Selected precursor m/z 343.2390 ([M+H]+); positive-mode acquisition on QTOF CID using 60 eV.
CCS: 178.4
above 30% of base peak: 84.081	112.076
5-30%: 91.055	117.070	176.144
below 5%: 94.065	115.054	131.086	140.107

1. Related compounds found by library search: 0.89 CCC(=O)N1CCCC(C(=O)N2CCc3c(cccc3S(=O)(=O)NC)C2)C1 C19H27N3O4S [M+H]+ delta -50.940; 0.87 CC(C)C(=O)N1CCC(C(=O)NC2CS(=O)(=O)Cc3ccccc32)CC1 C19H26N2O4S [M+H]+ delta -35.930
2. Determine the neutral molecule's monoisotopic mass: 342.2307
3. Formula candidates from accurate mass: C21H30N2O2 (+2.9 ppm), C16H30F4N2O (+6.7 ppm), C26H30 (-8.8 ppm); 20 CHNOPSFCl formulas within 10 ppm
4. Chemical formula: C21H30N2O2
5. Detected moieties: amide; benzene ring; piperidine
6. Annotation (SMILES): CCC(=O)N1CCCC(C(=O)N2CCCCC2Cc2ccccc2)C1
7. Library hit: 1-[3-(2-benzylpiperidine-1-carbonyl)piperidin-1-yl]propan-1-one
